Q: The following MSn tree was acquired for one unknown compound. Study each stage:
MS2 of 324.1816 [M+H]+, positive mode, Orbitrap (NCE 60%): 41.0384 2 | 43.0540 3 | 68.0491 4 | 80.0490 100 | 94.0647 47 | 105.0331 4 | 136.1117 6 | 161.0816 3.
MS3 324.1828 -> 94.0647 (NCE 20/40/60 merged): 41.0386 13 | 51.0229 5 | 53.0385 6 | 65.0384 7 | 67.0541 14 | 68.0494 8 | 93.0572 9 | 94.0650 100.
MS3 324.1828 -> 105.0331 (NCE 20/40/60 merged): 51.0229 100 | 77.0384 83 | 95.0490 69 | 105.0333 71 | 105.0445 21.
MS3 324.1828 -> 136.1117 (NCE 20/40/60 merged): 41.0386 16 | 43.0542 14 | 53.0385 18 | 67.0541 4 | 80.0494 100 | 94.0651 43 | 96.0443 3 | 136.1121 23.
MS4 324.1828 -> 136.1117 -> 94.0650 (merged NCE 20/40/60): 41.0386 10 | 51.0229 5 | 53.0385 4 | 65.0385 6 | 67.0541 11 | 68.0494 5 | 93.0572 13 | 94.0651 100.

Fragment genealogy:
C18H22N5O+ -(C12H14N4O)-> C6H8N+
C18H22N5O+ -(C11H17N5)-> C7H5O+
C18H22N5O+ -(C9H8N4O)-> C9H14N+ -(C3H6)-> C6H8N+
What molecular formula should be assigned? C18H21N5O
Give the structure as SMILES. c1cccn1C(CC(C)C)C(=O)Nc1cccc(-c2ncn[nH]2)c1
